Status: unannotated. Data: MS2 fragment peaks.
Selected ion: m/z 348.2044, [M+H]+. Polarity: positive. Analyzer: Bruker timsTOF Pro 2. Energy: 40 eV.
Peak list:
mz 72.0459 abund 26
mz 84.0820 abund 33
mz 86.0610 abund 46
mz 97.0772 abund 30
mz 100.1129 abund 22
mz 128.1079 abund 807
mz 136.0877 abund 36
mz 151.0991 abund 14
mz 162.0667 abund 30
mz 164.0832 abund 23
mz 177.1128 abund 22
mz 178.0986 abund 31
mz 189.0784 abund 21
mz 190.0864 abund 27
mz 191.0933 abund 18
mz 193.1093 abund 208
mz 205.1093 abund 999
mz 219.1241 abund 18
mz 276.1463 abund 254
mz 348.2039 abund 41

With [M+H]+ as the ion type, we get M = 348.2044 - 1.0073 = 347.1971.
10 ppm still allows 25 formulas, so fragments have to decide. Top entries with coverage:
C14H26FN5O4 +0.7 ppm, 97%
C15H30N3O4P -0.8 ppm, 98%
C16H30ClN3O3 -1.3 ppm, 97%
C17H25N5O3 +4.0 ppm, 100%
Parsimony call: C17H25N5O3 (+4.0 ppm, RDBE 8) beats C15H30N3O4P, which covers the fragments equally but needs more heteroatom kinds.
Working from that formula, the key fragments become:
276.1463 C13H18N5O2+, loss of C4H8O
205.1093 C10H13N4O+, loss of C7H13NO2
193.1093 C9H13N4O+, loss of C8H13NO2
128.1079 C7H14NO+, loss of C10H12N4O2
86.0610 C4H8NO+, loss of C13H18N4O2
Bond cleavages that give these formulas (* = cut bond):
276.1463 *CCN(*)CC(=O)N1CCN(c2oc(C)nc2C#N)CC1
193.1093 *N1CCN(c2oc(C)nc2C#N)CC1
128.1079 *CN1CCOCC1(C)C
Identified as Cc1nc(C#N)c(N2CCN(C(=O)CN3CCOCC3(C)C)CC2)o1 (molecular formula C17H25N5O3).
